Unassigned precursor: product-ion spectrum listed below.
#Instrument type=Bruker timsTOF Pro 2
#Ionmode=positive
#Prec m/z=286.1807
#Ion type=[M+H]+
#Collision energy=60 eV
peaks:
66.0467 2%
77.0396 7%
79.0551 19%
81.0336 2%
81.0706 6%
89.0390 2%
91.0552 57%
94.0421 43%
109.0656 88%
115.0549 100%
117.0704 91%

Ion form [M+H]+; neutral M computed as 286.1807 - 1.0073 = 285.1734.
13 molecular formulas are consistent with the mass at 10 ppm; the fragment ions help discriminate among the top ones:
C11H23N7S -0.5 ppm, 76%
C18H23NO2 +1.9 ppm, 100%
C15H24FNO3 -2.1 ppm, 54%
C13H24ClN5 +4.9 ppm, 54%
C11H20FN7O +7.3 ppm, 76%
C18H23NO2 is favoured by the fragmentation data (+1.9 ppm; RDBE 8).
So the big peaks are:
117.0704 C9H9+, loss of C9H15NO2
115.0549 C9H7+, loss of C9H17NO2
109.0656 C7H9O+, loss of C11H15NO
94.0421 C6H6O+, loss of C12H18NO
91.0552 C7H7+, loss of C11H17NO2; benzyl/tropylium
Substructure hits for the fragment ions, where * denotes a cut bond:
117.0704 *C1CCc2ccccc21
115.0549 *C1CCc2ccccc21
109.0656 *Cc1ccc(CC)o1
94.0421 *c1ccc(CC)o1
Match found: C18H23NO2 / c1(CC)ccc(CN(CCO)C2CCc3ccccc32)o1
Because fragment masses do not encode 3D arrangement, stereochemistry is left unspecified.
